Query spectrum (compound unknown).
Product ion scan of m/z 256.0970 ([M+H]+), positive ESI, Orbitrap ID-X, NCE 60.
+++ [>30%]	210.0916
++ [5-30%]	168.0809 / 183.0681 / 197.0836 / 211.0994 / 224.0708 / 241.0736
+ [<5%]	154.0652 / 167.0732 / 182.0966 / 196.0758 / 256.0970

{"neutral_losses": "CH2O2 (formic acid (or H2O + CO)) to 210.0916", "formula": "C15H13NO3", "smiles": "CC(C(=O)O)c1ccc2c(c1)Cc1cccnc1O2", "name": "pranoprofen"}
